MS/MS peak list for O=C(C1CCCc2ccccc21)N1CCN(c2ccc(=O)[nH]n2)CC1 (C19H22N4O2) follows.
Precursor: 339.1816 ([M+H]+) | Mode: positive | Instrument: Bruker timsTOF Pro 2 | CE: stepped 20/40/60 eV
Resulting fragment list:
* 131.0861 -> 100 = C10H11+
* 181.1090 -> 87 = C8H13N4O+
* 339.1821 -> 43 = C19H23N4O2+
* 91.0546 -> 33 = C7H7+
* 138.0668 -> 24 = C6H8N3O+
* 116.0623 -> 7 = C9H8+
* 129.0703 -> 6 = C10H9+
* 164.0824 -> 5 = C8H10N3O+
* 115.0546 -> 3 = C9H7+
* 80.0134 -> 3 = C4H2NO+
